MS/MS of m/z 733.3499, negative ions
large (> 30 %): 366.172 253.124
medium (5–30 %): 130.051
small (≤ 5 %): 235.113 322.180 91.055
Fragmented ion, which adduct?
[2M-H]-
Chemical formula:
C22H25NO4
Give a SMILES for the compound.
C(c1ccccc1)C(CC(=O)N1CCOCC1C(=O)O)Cc1ccccc1
MS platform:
Bruker timsTOF Pro 2
CE:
stepped 20/40/60 eV
CCS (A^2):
267.0
